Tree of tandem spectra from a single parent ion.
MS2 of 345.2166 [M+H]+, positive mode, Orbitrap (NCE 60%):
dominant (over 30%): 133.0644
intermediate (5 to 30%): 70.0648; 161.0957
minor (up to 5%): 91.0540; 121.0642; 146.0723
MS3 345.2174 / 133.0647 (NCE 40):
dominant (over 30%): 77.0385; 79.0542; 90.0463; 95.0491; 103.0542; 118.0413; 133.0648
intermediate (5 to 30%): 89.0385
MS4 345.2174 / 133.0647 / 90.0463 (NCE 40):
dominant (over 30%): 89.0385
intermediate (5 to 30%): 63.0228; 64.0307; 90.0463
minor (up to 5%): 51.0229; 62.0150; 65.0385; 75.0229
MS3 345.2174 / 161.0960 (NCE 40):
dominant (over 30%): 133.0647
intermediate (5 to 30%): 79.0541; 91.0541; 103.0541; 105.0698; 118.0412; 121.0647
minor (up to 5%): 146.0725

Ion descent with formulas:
C20H29N2O3+, minus C11H20N2O2 gives C9H9O+, minus C2H3O gives C7H6+
C20H29N2O3+, minus C9H16N2O2 gives C11H13O+
{"formula": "C20H28N2O3", "smiles": "COc1ccc(C2(C(=O)N3CCC(N(C)C(C)=O)CC3)CCC2)cc1"}
